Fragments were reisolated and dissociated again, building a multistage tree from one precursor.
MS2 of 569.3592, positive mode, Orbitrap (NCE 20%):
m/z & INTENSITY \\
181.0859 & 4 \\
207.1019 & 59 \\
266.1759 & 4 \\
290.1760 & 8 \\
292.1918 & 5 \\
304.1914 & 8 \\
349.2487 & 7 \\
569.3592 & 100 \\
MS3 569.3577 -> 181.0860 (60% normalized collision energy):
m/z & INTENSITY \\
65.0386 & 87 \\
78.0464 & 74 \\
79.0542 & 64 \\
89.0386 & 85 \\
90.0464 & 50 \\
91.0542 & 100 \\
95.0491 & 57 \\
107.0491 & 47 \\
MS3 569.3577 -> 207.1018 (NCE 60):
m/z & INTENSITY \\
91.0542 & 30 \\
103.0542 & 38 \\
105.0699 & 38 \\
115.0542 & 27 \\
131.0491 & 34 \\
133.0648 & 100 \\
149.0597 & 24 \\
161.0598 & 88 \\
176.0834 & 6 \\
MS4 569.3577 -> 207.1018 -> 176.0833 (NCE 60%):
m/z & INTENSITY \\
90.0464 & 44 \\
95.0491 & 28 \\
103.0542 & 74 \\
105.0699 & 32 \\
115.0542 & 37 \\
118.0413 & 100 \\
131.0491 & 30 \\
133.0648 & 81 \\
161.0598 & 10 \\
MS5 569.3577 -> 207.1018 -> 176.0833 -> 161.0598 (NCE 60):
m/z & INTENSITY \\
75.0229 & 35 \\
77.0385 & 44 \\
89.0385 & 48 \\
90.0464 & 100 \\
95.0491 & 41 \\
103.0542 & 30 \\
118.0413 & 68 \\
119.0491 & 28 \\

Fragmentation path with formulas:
C33H49N2O6+ -(C23H36N2O3)-> C10H13O3+
C33H49N2O6+ -(C21H34N2O3)-> C12H15O3+ -(CH3O)-> C11H12O2+ -(CH3)-> C10H9O2+
1. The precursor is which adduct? [M+H]+
2. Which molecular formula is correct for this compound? C33H48N2O6
3. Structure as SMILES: COc1cc(C=CCCCN2CCCN(CCCC=Cc3cc(OC)c(OC)c(OC)c3)CC2)cc(OC)c1OC
